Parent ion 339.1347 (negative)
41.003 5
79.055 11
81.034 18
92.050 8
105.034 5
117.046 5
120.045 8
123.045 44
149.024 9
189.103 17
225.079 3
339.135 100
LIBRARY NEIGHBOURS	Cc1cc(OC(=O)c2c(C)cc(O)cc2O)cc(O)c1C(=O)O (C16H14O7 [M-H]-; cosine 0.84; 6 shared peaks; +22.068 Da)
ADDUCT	[M-H]-
FORMULA	C19H20N2O4
FRAGMENTS	189.103 C11H13N2O-, 149.024 C8H5O3-, 123.045 C7H7O2-, 120.045 C7H6NO-, 117.046 C7H5N2-, 92.050 C6H6N-, 81.034 C5H5O-, 79.055 C6H7-
SMILES	Cc1cc(=O)oc(C)c1C(=O)Nc1ccccc1C(=O)N1CCCC1
NAME	4,6-dimethyl-2-oxo-N-[2-(1-pyrrolidinylcarbonyl)phenyl]-2H-pyran-5-carboxamide
INSTRUMENT	Orbitrap ID-X
COLLISION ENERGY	NCE 20/45/60 merged
